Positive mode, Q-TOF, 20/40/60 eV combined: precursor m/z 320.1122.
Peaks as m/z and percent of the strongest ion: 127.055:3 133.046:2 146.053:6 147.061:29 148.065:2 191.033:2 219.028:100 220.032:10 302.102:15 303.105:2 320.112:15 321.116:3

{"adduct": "[M+H]+", "formula": "C17H18FNO2S", "smiles": "Cc1sc(C(=O)N2CCC(C)(O)C2)cc1-c1ccc(F)cc1"}
